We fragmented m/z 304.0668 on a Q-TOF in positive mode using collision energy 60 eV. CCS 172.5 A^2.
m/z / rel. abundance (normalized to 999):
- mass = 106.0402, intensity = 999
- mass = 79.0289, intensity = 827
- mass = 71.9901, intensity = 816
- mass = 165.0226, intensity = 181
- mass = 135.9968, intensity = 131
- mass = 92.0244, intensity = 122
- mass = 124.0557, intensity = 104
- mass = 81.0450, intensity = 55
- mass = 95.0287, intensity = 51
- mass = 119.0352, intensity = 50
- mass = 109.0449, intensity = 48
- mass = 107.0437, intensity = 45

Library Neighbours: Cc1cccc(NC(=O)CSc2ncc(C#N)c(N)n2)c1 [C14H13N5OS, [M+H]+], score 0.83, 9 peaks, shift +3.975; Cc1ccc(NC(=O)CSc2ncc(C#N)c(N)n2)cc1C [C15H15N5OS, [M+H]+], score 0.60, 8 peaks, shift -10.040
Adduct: [M+H]+
Formula: C13H10FN5OS
Smiles: N#Cc1cnc(SCC(=O)Nc2ccc(F)cc2)nc1N
